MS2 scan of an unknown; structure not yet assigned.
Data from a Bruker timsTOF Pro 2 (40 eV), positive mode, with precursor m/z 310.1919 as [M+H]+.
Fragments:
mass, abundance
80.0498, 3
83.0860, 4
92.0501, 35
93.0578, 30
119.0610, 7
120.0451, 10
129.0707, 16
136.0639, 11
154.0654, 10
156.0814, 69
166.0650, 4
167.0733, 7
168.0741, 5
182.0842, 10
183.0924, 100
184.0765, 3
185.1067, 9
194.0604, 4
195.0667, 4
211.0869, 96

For [M+H]+ the neutral molecule weighs 310.1919 - 1.0073 = 309.1846.
Mass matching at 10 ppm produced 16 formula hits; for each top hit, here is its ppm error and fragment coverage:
C19H23N3O +1.7 ppm, 99%
C17H28NO2P -3.7 ppm, 72%
C12H20FN9 +6.6 ppm, 68%
Evidence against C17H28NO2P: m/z 185.1067 is matched only by C12H13N2+ from C19H23N3O.
The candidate C19H23N3O wins on explained fragment intensity; error +1.7 ppm, RDBE 10.
Taking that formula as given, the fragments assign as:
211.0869 C13H11N2O+, loss of C6H13N
183.0924 C12H11N2+, loss of C7H13NO
156.0814 C11H10N+, loss of C8H14N2O
93.0578 C6H7N+, loss of C13H17N2O
92.0501 C6H6N+, loss of C13H18N2O
Observed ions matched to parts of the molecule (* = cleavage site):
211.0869 *C(=O)c1cccc(NCc2ccccn2)c1
183.0924 *c1cccc(NCc2ccccn2)c1
93.0578 *Cc1ccccn1
92.0501 *Cc1ccccn1
Thus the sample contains N-cyclohexyl-3-{[(pyridin-2-yl)methyl]amino}benzamide (C19H23N3O), drawn as C(=O)(NC1CCCCC1)c1cccc(NCc2ccccn2)c1.
